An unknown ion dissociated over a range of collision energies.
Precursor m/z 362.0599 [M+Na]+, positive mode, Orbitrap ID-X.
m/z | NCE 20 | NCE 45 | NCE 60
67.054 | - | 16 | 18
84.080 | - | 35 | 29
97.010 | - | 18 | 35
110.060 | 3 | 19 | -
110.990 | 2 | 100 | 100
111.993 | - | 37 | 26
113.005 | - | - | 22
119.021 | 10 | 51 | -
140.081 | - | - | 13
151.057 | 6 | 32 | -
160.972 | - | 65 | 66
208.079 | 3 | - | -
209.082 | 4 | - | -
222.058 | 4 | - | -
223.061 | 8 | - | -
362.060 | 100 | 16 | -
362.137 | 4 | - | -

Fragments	160.972 C5H5O2S2+, 119.021 C4H4N2NaO+, 97.010 C5H5S+, 84.080 C5H10N+, 67.054 C5H7+
Formula	C14H17N3O3S2
Smiles	O(c1ncccn1)C1CCCN(S(=O)(=O)c2ccc(C)s2)C1
